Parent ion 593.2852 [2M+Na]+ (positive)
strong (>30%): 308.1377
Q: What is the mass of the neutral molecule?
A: 285.1477
Q: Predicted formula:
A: C16H19N3O2
Q: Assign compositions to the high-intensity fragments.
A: 308.1377 C16H19N3NaO2+
Q: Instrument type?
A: Bruker timsTOF Pro 2
Q: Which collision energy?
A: 40 eV
Q: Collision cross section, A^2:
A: 242.9
